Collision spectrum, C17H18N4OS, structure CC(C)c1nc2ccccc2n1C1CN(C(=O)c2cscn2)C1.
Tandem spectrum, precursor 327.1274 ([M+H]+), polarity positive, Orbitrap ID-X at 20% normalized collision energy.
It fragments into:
111.985 64
129.995 59
167.027 92
327.127 999
